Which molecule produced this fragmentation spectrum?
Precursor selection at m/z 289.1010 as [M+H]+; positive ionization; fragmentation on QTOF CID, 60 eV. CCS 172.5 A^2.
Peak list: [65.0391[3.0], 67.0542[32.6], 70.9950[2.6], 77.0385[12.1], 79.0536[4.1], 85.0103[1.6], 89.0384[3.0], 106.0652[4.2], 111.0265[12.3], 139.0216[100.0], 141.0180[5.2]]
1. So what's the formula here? C15H16N2O2S
2. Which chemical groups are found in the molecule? amide; benzene ring; thiophene
3. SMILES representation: Cc1cc(C(=O)Nc2ccc(CC(N)=O)cc2)sc1C
